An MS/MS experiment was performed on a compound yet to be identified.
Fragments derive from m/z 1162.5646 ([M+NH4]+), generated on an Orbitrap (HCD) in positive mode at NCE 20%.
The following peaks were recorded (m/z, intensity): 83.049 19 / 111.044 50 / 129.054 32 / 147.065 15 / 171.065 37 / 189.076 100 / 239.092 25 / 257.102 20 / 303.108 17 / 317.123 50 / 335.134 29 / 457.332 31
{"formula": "C55H84O25", "smiles": "CC(=O)OC1C(C)OC(OC(=O)C23CCC(C)(C)CC2C2=CCC4C5(C)CC(O)C(OC6OC(C(=O)O)C(O)C(O)C6O)C(C)(C(=O)O)C5CCC4(C)C2(C)CC3)C(OC2OC(C)C(O)C(O)C2O)C1OC1OCC(O)(CO)C1O"}
